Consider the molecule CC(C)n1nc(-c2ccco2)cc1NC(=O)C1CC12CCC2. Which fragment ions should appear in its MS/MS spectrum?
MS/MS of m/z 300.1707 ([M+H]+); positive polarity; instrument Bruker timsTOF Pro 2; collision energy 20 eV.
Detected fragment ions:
109.065  38
150.066  165
176.046  107
192.113  47
216.113  40
230.093  132
240.113  156
258.124  1000
300.171  674
CCS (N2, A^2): 179.5
